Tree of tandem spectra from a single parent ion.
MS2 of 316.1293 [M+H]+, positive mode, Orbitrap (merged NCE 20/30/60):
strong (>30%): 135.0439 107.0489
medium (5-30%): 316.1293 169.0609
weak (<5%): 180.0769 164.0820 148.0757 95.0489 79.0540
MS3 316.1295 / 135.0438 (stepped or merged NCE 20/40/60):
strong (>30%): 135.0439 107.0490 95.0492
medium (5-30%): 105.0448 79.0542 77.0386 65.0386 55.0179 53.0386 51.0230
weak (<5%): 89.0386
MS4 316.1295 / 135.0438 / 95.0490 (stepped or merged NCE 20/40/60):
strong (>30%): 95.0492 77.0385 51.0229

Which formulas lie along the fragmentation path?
C16H18N3O4+, minus C8H11N3O2 gives C8H7O2+, minus C2O gives C6H7O+
Formula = C16H17N3O4
Smiles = c1cc(C(=O)O)ccc1CN(C)C(=O)c1c(C)c(C)n[nH]c1=O
